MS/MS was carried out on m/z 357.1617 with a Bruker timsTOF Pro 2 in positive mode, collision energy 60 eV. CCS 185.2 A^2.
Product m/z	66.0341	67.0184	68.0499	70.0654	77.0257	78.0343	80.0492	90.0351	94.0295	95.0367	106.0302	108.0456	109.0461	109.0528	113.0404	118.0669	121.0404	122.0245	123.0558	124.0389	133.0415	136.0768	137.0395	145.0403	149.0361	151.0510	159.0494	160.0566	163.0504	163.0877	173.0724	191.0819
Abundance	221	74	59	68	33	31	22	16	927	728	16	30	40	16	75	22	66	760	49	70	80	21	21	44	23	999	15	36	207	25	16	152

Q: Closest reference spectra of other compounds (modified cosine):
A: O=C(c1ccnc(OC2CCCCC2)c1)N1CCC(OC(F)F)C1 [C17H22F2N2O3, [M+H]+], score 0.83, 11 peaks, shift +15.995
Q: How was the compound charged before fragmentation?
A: [M+H]+
Q: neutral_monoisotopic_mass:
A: 356.1536
Q: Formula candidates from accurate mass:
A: C20H21FN2O3 (+2.3 ppm), C16H20N8S (+3.5 ppm), C15H19F3N6O (-7.9 ppm), C19H29ClO2S (-9.1 ppm); 70 CHNOPSFCl formulas within 10 ppm
Q: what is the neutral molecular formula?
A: C20H21FN2O3
Q: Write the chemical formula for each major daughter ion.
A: 191.0819 C10H11N2O2+; 163.0504 C8H7N2O2+; 113.0404 C6H6FO+; 95.0367 C5H5NO+; 66.0341 C4H4N+
Q: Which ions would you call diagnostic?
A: 109.0461 = fluorobenzyl; 70.0654 = pyrrolinium (proline/pyrrolidine immonium)
Q: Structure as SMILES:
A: O=C(c1ccnc(OC2CCC2)c1)N1CCC(Oc2cccc(F)c2)C1
